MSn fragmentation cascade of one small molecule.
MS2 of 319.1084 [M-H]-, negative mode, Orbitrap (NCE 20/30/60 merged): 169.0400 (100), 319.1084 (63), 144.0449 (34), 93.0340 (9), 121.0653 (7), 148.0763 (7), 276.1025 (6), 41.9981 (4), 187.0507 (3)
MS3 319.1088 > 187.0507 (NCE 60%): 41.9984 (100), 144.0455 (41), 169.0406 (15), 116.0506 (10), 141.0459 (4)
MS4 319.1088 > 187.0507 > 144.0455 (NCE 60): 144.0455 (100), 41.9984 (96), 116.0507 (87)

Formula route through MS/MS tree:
C19H15N2O3- -(C9H8O)-> C10H7N2O2- -(CHNO)-> C9H6NO-
Suggest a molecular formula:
C19H16N2O3
Elucidated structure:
CC1Oc2ccccc2C1NC(=O)c1c[nH]c(=O)c2ccccc12
